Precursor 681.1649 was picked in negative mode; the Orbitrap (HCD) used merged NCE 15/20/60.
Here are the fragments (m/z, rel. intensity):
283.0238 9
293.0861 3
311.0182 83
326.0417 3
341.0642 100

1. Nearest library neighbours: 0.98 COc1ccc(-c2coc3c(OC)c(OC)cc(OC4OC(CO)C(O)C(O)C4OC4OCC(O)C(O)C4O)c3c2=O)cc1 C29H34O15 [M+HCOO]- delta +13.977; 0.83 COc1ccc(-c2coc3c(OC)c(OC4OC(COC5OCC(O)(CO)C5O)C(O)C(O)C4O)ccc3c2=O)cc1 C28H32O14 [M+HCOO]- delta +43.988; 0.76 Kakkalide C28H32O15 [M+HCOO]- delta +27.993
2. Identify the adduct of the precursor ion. [M+HCOO]-
3. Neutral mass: 636.1690
4. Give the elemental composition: C29H32O16
5. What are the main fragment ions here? 341.0642 C18H13O7-, 326.0417 C17H10O7-
6. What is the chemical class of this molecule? Isoflavonoid O-glycosides
7. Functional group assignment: alcohol; methoxy; glycoside; benzene ring
8. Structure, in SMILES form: COc1c(OC2OC(COC3OCC(O)(CO)C3O)C(O)C(O)C2O)cc2occ(-c3ccc4c(c3)OCO4)c(=O)c2c1OC
